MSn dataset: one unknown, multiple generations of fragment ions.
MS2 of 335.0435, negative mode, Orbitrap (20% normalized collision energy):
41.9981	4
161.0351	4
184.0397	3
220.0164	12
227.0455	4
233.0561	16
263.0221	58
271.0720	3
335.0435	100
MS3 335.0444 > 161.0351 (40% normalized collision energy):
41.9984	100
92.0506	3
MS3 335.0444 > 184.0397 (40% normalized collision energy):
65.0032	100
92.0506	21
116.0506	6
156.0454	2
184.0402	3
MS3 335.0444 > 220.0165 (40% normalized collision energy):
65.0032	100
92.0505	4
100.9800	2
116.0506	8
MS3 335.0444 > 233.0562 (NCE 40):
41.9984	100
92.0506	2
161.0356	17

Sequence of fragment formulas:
C15H12ClN2O5- -(C7H7ClO3)-> C8H5N2O2-
C15H12ClN2O5- -(C4H6ClNO3)-> C11H6NO2-
C15H12ClN2O5- -(C4H5NO3)-> C11H7ClNO2-
C15H12ClN2O5- -(C4H3ClO)-> C11H9N2O4-
Ionized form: [M-H]-. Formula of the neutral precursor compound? C15H13ClN2O5. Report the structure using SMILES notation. O=C(O)CCNC(=O)c1ccc(NC(=O)c2ccc(Cl)o2)cc1.
